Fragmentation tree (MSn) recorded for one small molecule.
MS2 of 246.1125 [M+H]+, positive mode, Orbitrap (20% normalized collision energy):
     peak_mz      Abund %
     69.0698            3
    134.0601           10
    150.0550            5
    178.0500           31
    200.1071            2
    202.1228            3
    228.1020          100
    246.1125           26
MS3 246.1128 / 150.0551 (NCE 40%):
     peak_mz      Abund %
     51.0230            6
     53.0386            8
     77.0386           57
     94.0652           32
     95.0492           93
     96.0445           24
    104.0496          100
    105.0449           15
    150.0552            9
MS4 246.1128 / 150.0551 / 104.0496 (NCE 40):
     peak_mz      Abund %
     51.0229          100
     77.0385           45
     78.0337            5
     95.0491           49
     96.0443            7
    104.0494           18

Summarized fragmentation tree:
C14H16NO3+, minus C6H8O gives C8H8NO2+, minus CH2O2 gives C7H6N+
- So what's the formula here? C14H15NO3
- Give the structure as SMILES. Cc1ccc(NC(=O)C2CC=CC2)cc1C(=O)O
